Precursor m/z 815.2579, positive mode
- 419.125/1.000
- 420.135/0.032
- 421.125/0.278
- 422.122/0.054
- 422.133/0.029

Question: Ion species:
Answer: [2M+Na]+
Question: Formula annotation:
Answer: C21H21ClN4O2
Question: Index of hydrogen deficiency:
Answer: 13
Question: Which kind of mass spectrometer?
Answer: Bruker timsTOF Pro 2
Question: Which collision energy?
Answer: 20 eV
Question: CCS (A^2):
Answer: 275.8
